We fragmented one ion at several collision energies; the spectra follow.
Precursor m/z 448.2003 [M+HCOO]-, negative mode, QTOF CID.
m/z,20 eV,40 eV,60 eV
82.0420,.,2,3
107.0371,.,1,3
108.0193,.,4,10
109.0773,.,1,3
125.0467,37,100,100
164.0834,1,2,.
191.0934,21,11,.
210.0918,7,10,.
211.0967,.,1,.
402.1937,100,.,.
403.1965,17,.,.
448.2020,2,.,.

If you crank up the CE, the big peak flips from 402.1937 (C23H24N5O2-) to 125.0467 (C4H5N4O-).
1. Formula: C23H25N5O2
2. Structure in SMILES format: C1CC(n2cnc(C(N)=O)c2N)CCN1C(=O)C1CC1c1ccc2ccccc2c1
